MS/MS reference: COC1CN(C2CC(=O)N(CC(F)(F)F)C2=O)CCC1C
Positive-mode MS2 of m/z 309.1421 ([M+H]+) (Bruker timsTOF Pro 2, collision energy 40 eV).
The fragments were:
Product m/z I           label
82.065      1000        C5H8N+
97.089      389         C6H11N+
167.043     413         C5H6F3N2O+
180.027     710         C6H5F3NO2+
209.054     622         C7H8F3N2O2+
235.069     768         C9H10F3N2O2+
249.085     329         C10H12F3N2O2+
277.117     486         C12H16F3N2O2+
CCS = 163.5
